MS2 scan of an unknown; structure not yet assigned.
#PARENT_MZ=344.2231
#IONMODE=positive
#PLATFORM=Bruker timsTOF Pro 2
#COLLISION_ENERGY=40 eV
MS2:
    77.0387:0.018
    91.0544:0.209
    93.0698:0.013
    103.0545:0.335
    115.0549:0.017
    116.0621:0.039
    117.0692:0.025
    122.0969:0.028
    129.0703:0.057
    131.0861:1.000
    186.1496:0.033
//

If [M+H]+ is correct, the neutral compound is 344.2231 - 1.0073 = 343.2158 Da.
Formula: C21H29NO3, +3.1 ppm, RDBE 8 (one of 19 candidates at 10 ppm).
Identify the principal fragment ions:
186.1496 C10H20NO2+, loss of C11H10O
131.0861 C10H11+, loss of C11H19NO3
129.0703 C10H9+, loss of C11H21NO3
116.0621 C9H8+, loss of C12H22NO3
103.0545 C8H7+, loss of C13H23NO3
91.0544 C7H7+, loss of C14H23NO3
Observed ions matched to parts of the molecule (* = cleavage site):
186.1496 *N1CCC2(CC1)C(O)CC2OCC
131.0861 *C1(c2ccccc2)CCC1
129.0703 *C1(c2ccccc2)CCC1
So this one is 3-ethoxy-7-(1-phenylcyclobutanecarbonyl)-7-azaspiro[3.5]nonan-1-ol, C21H29NO3, with SMILES CCOC1CC(O)C12CCN(C(=O)C1(c3ccccc3)CCC1)CC2.
